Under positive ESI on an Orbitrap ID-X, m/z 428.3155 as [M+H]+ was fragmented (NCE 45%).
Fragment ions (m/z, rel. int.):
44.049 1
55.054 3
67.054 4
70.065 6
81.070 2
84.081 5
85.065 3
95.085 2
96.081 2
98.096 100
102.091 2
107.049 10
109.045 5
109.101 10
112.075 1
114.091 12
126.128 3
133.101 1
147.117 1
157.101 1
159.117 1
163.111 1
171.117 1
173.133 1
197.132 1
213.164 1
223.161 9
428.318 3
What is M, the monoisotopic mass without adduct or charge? 427.3086. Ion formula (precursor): C27H42NO3+. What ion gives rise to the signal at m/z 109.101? C8H13+. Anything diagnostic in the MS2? 84.081 = tetrahydropyridinium (piperidine type). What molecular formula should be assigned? C27H41NO3. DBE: 8. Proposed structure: C1(C)CNC2C(C1)OC1(CCC3C(=C1C)CC1C3CC(=O)C3CC(O)CCC31C)C2C. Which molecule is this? Peimisine. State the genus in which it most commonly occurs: Fritillaria.
